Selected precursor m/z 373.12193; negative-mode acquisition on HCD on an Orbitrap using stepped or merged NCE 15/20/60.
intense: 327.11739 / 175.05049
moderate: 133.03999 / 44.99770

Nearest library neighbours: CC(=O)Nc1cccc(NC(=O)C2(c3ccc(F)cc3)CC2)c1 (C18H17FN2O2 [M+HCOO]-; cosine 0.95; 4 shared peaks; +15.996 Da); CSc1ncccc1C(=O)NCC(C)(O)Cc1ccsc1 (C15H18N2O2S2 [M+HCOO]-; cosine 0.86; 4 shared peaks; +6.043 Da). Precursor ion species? [M+HCOO]-. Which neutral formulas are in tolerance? C13H21ClN6S (+0.1 ppm), C16H22FO4P (-0.8 ppm), C18H20N2O2S (-2.5 ppm), C18H17FN2O3 (+4.3 ppm); 32 CHNOPSFCl formulas within 5 ppm. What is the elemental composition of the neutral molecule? C18H20N2O2S. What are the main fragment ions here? 175.05049 C9H7N2O2-, 133.03999 C7H5N2O-. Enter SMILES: CC(=O)Nc1cccc(NC(=O)C2(c3cccs3)CCCC2)c1.
